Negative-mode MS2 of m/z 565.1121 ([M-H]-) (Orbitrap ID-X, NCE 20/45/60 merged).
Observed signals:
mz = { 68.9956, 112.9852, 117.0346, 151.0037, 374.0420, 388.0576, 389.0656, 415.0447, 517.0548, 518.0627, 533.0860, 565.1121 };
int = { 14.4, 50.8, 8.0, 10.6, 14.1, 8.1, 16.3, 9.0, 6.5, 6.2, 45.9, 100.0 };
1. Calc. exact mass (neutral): 566.1213
2. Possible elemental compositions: C20H30F3O11PS (-0.8 ppm), C27H29Cl2FN2O4S (-2.7 ppm), C34H19FN4O2S (-3.4 ppm), C32H22O10 (-3.4 ppm), C27H21F3N6OS2 (+4.1 ppm); 415 CHNOPSFCl formulas within 5 ppm
3. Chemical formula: C32H22O10
4. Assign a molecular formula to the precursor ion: C32H21O10-
5. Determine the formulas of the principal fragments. 533.0860 C31H17O9-; 151.0037 C7H3O4-; 117.0346 C8H5O-
6. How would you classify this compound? Phenylpropanoids and polyketides > Flavonoids > Biflavonoids and polyflavonoids
7. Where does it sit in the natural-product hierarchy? Shikimates and Phenylpropanoids > Flavonoids
8. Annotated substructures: phenol; methoxy; benzene ring
9. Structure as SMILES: COc1cc(O)c2c(=O)cc(-c3ccc(OC)c(-c4c(O)cc(O)c5c(=O)cc(-c6ccc(O)cc6)oc45)c3)oc2c1
10. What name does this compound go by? Ginkgetin
